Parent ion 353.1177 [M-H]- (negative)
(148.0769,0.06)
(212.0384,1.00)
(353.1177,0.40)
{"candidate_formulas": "C16H22N2O5S (+0.1 ppm), C14H19FN6O2S (-6.9 ppm), C16H29Cl2O2P (-9.2 ppm); 92 CHNOPSFCl formulas within 10 ppm", "formula": "C16H22N2O5S", "fragments": "212.0384 C9H10NO3S-; 148.0769 C9H10NO-", "groups": "carboxylic acid, amide, sulfonamide, benzene ring, pyrrolidine", "name": "1-(3-acetamido-4-methylbenzenesulfonyl)-2-ethylpyrrolidine-2-carboxylic acid", "smiles": "O=C(C)Nc1cc(S(=O)(=O)N2CCCC2(CC)C(=O)O)ccc1C", "instrument": "Bruker timsTOF Pro 2", "collision_energy": "20 eV", "ccs": "176.3"}
